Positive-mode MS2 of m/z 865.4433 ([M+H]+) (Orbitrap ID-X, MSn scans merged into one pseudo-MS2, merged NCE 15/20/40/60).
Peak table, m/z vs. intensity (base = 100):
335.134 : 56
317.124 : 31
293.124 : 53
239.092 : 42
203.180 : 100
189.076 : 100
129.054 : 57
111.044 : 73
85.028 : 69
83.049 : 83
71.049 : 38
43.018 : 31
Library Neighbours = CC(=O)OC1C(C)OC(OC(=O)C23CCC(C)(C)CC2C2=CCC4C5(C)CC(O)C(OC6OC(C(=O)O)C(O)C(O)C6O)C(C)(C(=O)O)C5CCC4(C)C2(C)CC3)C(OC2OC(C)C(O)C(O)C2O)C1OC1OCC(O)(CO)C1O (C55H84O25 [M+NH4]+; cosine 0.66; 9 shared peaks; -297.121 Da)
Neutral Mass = 864.4355
Formula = C41H68O19
Smiles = C=CC(C)(O)CCC=C(C)CCC=C(C)COC1OC(C)C(OC2OC(C)C(OC3OC(C)C(OC4OC(C)C(OC(C)=O)C(O)C4O)C(O)C3O)C(O)C2O)C(O)C1O
